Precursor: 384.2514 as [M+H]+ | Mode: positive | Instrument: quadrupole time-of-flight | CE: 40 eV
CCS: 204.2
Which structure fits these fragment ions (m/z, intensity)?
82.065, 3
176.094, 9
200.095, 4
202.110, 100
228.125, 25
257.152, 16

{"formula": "C20H29N7O", "smiles": "Cc1ccn(-c2ccc(N3CCN(CC(=O)NC4CCCCC4)CC3)nn2)n1"}
